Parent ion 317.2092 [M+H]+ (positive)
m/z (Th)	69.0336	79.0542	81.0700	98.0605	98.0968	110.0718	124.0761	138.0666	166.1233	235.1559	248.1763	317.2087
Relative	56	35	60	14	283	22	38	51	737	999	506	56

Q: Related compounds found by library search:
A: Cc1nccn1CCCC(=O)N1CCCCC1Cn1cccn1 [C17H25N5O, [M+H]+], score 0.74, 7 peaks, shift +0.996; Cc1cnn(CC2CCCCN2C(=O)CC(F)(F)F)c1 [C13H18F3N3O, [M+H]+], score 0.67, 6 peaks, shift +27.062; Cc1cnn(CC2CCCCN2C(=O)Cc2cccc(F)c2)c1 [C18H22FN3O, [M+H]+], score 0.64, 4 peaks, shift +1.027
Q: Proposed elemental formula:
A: C16H24N6O
Q: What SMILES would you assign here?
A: Cc1cnn(CC2CCCCN2C(=O)CCCn2cncn2)c1
Q: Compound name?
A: 1-{2-[(4-methyl-1H-pyrazol-1-yl)methyl]piperidin-1-yl}-4-(1H-1,2,4-triazol-1-yl)butan-1-one
Q: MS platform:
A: Bruker timsTOF Pro 2
Q: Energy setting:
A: 20/40/60 eV combined
Q: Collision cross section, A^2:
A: 169.8
